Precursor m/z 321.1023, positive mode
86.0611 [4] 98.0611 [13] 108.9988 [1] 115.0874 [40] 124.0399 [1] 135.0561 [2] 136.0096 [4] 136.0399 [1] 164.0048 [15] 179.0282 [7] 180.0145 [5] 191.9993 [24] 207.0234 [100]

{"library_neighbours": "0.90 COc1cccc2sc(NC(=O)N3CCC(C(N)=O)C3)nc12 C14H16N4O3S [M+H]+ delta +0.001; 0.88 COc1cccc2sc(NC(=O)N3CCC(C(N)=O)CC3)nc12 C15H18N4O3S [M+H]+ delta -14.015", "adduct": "[M+H]+", "formula": "C14H16N4O3S", "smiles": "COc1ccc2nc(NC(=O)N3CCC(C(N)=O)C3)sc2c1", "instrument": "Bruker timsTOF Pro 2", "collision_energy": "20/40/60 eV combined", "ccs": "173.4"}
